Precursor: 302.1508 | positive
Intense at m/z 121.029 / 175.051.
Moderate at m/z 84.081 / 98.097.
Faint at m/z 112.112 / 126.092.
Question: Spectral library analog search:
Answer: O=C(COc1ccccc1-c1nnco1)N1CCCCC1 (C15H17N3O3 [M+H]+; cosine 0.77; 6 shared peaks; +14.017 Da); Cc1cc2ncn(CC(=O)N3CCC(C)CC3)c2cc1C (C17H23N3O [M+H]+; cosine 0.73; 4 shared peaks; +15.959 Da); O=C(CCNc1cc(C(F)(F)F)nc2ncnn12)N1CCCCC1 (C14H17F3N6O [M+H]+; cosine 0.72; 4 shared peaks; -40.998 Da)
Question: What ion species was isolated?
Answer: [M+H]+
Question: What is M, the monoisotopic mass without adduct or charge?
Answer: 301.1426
Question: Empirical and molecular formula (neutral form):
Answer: C16H19N3O3
Question: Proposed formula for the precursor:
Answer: C16H20N3O3+
Question: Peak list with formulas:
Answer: 175.051 C9H7N2O2+; 126.092 C7H12NO+; 112.112 C7H14N+; 98.097 C6H12N+; 84.081 C5H10N+
Question: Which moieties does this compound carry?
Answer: amide; benzene ring
Question: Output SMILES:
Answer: C1CCCCN(C(=O)COc2ccccc2-c2nnco2)C1
Question: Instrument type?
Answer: Bruker timsTOF Pro 2
Question: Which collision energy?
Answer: 40 eV
Question: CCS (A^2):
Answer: 168.8
